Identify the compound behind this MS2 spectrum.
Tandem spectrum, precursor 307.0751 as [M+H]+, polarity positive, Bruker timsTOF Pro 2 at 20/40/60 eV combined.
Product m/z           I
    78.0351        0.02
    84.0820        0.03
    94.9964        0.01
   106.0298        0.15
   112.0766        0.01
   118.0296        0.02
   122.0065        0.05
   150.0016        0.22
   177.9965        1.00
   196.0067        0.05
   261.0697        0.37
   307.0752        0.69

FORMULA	C14H14N2O4S
SMILES	CC1(C(=O)O)CCN(C(=O)c2csc(-c3ccoc3)n2)C1
